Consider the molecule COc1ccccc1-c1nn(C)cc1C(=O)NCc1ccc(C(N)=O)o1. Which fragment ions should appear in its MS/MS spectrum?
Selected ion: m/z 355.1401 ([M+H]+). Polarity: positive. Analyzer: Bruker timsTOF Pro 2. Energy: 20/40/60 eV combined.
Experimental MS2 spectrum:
Ion m/z	relative abundance
79.0183	0.022
96.0447	0.027
124.0398	0.086
146.0603	0.025
172.0640	0.032
174.0790	0.022
187.0878	0.100
189.1028	0.030
200.0587	0.355
215.0823	1.000
338.1142	0.022
Ion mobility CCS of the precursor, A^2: 183.6
